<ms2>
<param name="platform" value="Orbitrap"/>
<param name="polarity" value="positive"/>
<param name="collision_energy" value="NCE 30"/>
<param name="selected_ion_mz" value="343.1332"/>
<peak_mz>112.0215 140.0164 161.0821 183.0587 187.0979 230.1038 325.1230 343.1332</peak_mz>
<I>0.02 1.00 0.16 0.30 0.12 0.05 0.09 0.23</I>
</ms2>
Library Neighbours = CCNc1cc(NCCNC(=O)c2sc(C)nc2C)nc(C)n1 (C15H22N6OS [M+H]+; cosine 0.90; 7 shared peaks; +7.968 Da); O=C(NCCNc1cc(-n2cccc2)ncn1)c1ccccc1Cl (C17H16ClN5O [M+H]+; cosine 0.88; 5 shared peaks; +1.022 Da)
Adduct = [M+H]+
Formula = C16H18N6OS
Precursor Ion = C16H19N6OS+
Smiles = Cc1nc(C)c(C(=O)NCCNc2cc(-n3cccc3)ncn2)s1
